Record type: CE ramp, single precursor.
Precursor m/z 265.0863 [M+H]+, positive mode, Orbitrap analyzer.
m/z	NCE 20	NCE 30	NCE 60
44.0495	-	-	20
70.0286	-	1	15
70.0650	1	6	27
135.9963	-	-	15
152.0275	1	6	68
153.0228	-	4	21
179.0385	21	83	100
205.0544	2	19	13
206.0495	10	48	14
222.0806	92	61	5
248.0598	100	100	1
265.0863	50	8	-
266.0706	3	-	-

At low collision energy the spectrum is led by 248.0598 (C10H10N5OS+); at high energy, 179.0385 (C7H7N4S+) takes over.
Fragments	248.0598 C10H10N5OS+; 222.0806 C9H12N5S+; 206.0495 C8H8N5S+; 205.0544 C9H9N4S+; 179.0385 C7H7N4S+; 153.0228 C5H5N4S+; 135.9963 C5H2N3S+; 70.0650 C4H8N+
Formula	C10H12N6OS
Smiles	NC(=O)N1CCN(c2ncnc3scnc23)CC1
